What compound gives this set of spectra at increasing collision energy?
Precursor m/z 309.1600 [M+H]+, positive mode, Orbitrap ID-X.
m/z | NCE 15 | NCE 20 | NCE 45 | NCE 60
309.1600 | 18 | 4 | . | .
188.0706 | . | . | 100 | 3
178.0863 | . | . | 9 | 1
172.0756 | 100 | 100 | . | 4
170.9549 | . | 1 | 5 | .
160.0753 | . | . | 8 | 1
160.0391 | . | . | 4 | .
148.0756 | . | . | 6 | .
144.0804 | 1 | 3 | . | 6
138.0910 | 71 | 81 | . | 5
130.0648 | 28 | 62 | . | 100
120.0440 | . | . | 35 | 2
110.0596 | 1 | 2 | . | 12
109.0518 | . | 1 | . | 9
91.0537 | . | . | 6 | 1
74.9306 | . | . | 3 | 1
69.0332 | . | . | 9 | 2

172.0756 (C11H10NO+) rules the low-energy spectrum, and 130.0648 (C9H8N+) rules the high-energy one.
{"fragments": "172.0756 C11H10NO+, 138.0910 C8H12NO+, 130.0648 C9H8N+, 120.0440 C7H6NO+, 110.0596 C6H8NO+", "formula": "C19H20N2O2", "smiles": "CCOc1ccccc1NC(=O)CCc1cccc2[nH]ccc12", "name": "N-(2-ETHOXYPHENYL)-3-(1H-INDOL-4-YL)PROPANAMIDE"}
